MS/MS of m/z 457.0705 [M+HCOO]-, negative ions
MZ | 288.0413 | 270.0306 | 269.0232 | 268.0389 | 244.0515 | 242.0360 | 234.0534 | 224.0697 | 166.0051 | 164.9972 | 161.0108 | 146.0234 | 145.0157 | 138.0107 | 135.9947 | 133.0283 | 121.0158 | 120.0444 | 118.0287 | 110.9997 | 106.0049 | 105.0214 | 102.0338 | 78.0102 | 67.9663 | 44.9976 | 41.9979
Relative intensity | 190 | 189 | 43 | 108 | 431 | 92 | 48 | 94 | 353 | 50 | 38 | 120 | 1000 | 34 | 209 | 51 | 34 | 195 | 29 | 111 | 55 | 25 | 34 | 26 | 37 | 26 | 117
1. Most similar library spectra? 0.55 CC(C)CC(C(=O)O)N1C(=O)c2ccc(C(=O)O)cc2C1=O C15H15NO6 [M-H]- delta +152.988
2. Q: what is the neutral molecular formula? C22H18Cl2N2O2
3. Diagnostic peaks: 41.9979 = cyanate
4. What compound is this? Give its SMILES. O=C(NCc1ccc(Cl)cc1)c1ccccc1C(=O)NCc1ccc(Cl)cc1
5. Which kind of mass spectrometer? Orbitrap ID-X
6. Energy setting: NCE 60
